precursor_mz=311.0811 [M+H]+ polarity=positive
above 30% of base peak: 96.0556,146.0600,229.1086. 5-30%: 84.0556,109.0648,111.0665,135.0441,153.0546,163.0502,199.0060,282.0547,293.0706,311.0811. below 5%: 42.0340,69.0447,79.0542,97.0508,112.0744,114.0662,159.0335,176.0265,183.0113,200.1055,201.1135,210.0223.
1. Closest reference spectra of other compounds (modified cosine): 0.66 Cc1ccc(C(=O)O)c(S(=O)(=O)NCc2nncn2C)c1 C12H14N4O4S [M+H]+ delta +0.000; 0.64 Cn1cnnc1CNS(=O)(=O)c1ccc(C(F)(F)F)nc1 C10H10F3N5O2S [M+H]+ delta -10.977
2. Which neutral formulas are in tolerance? C12H14N4O4S (+0.8 ppm), C20H10N2O2 (-1.3 ppm), C11H12FN6O2P (-1.7 ppm), C14H15ClF4O (-3.0 ppm), C9H12F6N2O3 (-4.5 ppm); 34 CHNOPSFCl formulas within 5 ppm
3. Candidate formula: C12H14N4O4S
4. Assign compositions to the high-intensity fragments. 293.0706 C12H13N4O3S+; 199.0060 C8H7O4S+; 111.0665 C4H7N4+; 96.0556 C4H6N3+; 84.0556 C3H6N3+
5. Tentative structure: n1ncn(C)c1CNS(=O)(=O)c1ccc(C(=O)O)c(C)c1
6. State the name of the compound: 2-methyl-4-{[(4-methyl-4H-1,2,4-triazol-3-yl)methyl]sulfamoyl}benzoic acid
7. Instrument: Orbitrap ID-X
8. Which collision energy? 30% (normalized)
